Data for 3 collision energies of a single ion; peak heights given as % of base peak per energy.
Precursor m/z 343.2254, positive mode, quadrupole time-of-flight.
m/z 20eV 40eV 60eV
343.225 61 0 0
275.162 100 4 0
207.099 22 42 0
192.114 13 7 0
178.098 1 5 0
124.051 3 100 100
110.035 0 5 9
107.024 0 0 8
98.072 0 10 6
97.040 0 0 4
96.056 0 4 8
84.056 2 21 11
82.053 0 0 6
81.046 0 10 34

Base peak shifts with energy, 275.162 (C13H19N6O+) first, then 124.051 (C5H6N3O+) at the top of the ramp.
{"adduct": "[M+H]+", "fragments": "275.162 C13H19N6O+; 207.099 C8H11N6O+; 192.114 C10H14N3O+; 124.051 C5H6N3O+; 84.056 C3H6N3+; 81.046 C4H5N2+", "formula": "C18H26N6O", "smiles": "Cc1c(NC(=O)Nc2cnn(C(C)C3CC3)c2)cnn1C1CCCC1"}
